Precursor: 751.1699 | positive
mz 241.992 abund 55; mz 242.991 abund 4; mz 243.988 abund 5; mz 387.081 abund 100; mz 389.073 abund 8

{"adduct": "[2M+Na]+", "formula": "C17H20N2O3S2", "smiles": "CCc1cccc2c1N(S(=O)(=O)c1ccc(CNC(C)=O)s1)CC2", "instrument": "Bruker timsTOF Pro 2", "collision_energy": "40 eV", "ccs": "254.6"}
